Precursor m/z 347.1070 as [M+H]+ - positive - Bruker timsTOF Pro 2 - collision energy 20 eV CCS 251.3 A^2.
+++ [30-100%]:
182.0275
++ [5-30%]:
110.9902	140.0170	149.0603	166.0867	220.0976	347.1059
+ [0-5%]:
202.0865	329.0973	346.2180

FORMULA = C17H18N2O4S
SMILES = O=C(CCNC(=O)c1ccsc1)NCCc1ccc2c(c1)OCO2
